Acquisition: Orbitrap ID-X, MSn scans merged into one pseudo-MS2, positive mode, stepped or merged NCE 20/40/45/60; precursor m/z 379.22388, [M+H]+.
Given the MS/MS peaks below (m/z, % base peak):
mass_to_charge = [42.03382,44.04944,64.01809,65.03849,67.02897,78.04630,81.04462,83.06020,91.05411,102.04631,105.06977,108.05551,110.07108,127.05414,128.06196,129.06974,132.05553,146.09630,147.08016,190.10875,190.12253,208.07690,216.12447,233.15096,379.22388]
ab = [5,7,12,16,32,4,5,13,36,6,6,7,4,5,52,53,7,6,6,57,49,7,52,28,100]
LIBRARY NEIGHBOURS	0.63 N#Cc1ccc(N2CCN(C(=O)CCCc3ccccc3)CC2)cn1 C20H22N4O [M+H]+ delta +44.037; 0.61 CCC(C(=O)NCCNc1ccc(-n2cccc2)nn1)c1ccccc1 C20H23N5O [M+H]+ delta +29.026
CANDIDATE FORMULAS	C21H26N6O (-0.5 ppm), C23H29F3O (-1.2 ppm), C20H30F4O2 (-4.2 ppm), C10H29ClF2N10O (-4.3 ppm); 24 CHNOPSFCl formulas within 5 ppm
FORMULA	C21H26N6O
PRECURSOR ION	C21H27N6O+
GROUPS	amide, benzene ring, imidazole, pyrimidine
SMILES	Cc1nc(NCCNC(=O)CCCc2ccccc2)cc(-n2ccnc2C)n1
